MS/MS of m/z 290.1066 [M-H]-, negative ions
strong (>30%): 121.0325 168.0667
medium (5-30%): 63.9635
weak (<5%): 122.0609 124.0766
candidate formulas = C12H21NO5S (-0.6 ppm), C11H19FN3O3P (-3.2 ppm), C12H18FNO6 (+7.1 ppm), C8H12F3N9 (-10.0 ppm); 28 CHNOPSFCl formulas within 10 ppm
formula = C12H21NO5S
fragments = 168.0667 C8H10NO3-, 121.0325 C4H9O2S-, 63.9635 O2S-
rdbe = 3
smiles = CC(C)CS(=O)(=O)CCC(=O)N1CCCC1C(=O)O
instrument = Bruker timsTOF Pro 2
collision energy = 20/40/60 eV combined
ccs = 162.8
